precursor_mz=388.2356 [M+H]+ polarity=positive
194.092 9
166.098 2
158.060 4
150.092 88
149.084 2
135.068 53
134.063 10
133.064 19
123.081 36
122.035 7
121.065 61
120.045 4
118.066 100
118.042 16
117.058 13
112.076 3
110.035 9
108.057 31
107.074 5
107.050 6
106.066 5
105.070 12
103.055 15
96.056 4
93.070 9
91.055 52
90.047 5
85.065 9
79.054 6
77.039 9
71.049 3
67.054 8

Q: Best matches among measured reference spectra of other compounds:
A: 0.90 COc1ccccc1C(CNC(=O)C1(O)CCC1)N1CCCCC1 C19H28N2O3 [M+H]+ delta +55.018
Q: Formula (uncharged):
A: C20H29N5O3
Q: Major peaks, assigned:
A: 150.092 C9H12NO+, 121.065 C8H9O+, 118.066 C8H8N+
Q: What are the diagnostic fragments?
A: 91.055 = benzyl/tropylium
Q: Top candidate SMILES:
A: COc1cccc(C(CNC(=O)Nc2cnn(CC3CCCO3)c2)N(C)C)c1
Q: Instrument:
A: Bruker timsTOF Pro 2
Q: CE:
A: 60 eV
Q: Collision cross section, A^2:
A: 201.9
